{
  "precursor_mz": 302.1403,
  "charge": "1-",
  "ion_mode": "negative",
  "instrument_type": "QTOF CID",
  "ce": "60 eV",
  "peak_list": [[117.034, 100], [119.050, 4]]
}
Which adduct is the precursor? [M-H]-. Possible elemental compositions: C17H21NO4 (+1.7 ppm), C14H22FNO5 (-2.1 ppm), C15H26FNS2 (-4.9 ppm); 23 CHNOPSFCl formulas within 10 ppm. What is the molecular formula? C17H21NO4. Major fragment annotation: 119.050 C8H7O-, 117.034 C8H5O-. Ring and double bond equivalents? 8. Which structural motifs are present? carboxylic acid; secondary amine; benzene ring; furan. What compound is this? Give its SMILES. C(CNCc1cc2ccccc2o1)(C(=O)O)C1CCOCC1.
